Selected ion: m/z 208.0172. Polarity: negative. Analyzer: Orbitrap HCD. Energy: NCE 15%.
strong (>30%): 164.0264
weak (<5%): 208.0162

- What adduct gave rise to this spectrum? [M-H]-
- So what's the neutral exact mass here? 209.0244
- Formula: C10H8ClNO2
- Putative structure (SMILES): OC(=O)c1c(Cl)c2ccccc2n1C
